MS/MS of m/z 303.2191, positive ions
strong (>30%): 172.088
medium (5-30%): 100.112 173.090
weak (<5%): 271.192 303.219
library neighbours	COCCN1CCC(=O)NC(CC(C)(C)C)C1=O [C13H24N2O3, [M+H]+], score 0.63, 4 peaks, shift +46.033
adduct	[M+H]+
candidate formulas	C15H31N2O2P (-1.6 ppm), C17H26N4O (+3.8 ppm), C14H30N4OS (-7.3 ppm); 9 CHNOPSFCl formulas within 10 ppm
formula	C17H26N4O
fragments	172.088 C10H10N3+, 100.112 C6H14N+
rdbe	7
smiles	CCC(CC)(CNC(C)c1ccc(-n2cncn2)cc1)OC
instrument	Bruker timsTOF Pro 2
collision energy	20 eV
